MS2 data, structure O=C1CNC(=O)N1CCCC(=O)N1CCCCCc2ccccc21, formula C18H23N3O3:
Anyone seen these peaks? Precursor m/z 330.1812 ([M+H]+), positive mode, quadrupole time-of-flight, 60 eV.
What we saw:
>30% at m/z 85.0396	106.0654	118.0654	132.0450	141.0661.
5-30% at m/z 70.0651	77.0394	84.0453	86.0604	91.0542	113.0350	113.0711	126.0556	130.0659	144.0809	146.0609.
<5% at m/z 69.0327	73.0391	112.0402	146.0946.
Collision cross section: 177.7
